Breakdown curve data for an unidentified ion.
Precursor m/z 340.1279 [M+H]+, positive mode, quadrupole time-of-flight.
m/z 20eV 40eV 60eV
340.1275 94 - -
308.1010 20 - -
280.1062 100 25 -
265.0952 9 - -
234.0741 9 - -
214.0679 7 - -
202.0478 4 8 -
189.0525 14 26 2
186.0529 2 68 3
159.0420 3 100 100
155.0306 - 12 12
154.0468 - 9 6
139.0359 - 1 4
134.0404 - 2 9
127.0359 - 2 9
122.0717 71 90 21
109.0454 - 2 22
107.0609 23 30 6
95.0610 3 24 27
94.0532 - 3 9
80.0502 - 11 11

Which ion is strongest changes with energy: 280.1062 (C14H13F3N3+) at the low end, 159.0420 (C8H6F3+) at the high end.
FRAGMENTS: 308.1010 C15H13F3N3O+, 280.1062 C14H13F3N3+, 189.0525 C9H8F3O+, 186.0529 C9H7F3N+, 159.0420 C8H6F3+, 155.0306 C8H5F2O+, 122.0717 C6H8N3+, 109.0454 C7H6F+
FORMULA: C16H16F3N3O2
SMILES: COC(C(=O)N1CCc2nc[nH]c2C1)c1ccccc1C(F)(F)F
